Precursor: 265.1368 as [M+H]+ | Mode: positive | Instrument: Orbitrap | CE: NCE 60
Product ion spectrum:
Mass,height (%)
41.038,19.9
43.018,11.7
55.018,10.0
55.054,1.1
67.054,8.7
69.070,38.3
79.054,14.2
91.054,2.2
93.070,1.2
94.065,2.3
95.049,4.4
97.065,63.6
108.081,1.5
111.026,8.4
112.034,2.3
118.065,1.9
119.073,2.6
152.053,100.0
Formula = C14H20N2OS
Smiles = C1CCc2nc(CNC(=O)C3CC3(C)C)sc2C1
